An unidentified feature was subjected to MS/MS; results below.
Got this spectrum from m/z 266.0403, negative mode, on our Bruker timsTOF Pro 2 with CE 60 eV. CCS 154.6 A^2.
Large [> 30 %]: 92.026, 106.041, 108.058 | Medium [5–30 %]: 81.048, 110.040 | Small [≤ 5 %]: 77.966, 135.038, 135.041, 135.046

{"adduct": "[M-H]-", "formula": "C11H10FN3O2S", "smiles": "Cc1ccnc(NS(=O)(=O)c2ccc(F)cc2)n1"}
